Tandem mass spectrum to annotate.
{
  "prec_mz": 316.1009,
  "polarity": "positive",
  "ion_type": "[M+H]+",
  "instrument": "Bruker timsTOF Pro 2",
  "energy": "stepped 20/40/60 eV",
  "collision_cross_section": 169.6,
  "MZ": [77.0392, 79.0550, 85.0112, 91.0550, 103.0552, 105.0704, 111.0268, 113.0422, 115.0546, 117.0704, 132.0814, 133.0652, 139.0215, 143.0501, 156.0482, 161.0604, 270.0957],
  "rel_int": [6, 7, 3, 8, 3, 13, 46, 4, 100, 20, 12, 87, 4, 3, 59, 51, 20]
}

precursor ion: C17H18NO3S+
fragments: 161.0604 C10H9O2+; 156.0482 C7H10NOS+; 133.0652 C9H9O+; 115.0546 C9H7+; 111.0268 C6H7S+
formula: C17H17NO3S
groups: carboxylic acid, amide, benzene ring, thiophene
smiles: CC(C(=O)NC1CC(C(=O)O)c2ccccc21)c1cccs1
